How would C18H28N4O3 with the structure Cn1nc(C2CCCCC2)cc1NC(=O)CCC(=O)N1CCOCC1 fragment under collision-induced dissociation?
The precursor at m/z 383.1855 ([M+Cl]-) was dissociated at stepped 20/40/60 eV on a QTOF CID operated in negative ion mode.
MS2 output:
163.1106[4]
178.1346[4] "C10H16N3-"
216.1513[3] "C13H18N3-"
232.1464[18] "C13H18N3O-"
260.1421[32]
347.2103[100] "C18H27N4O3-"
